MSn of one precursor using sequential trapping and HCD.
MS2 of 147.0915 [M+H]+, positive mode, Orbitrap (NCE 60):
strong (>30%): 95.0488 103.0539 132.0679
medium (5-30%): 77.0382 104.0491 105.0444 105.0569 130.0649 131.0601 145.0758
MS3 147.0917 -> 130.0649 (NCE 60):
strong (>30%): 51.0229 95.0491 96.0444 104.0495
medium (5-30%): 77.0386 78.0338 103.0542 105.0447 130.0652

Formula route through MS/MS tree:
C9H11N2+ -(H3N)-> C9H8N+
Question: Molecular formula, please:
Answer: C9H10N2
Question: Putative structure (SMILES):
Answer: Cc1cc2cc(N)ccc2[nH]1
Question: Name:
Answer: 5-Amino-2-methylindole
